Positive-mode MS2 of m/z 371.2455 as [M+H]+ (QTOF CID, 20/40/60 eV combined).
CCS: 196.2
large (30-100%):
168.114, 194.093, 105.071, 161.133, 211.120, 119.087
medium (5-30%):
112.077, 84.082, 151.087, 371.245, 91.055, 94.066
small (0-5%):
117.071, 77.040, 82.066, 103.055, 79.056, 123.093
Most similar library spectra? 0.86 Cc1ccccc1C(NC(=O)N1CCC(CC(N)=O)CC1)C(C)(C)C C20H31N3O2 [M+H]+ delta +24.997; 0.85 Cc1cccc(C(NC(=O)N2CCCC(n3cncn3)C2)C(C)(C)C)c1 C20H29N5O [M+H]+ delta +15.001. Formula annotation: C21H30N4O2. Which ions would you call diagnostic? 91.055 = benzyl/tropylium; 84.082 = tetrahydropyridinium (piperidine type); 77.040 = phenyl. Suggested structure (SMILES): Cc1cccc(C(NC(=O)N2CCC(c3nc(C)no3)CC2)C(C)(C)C)c1.
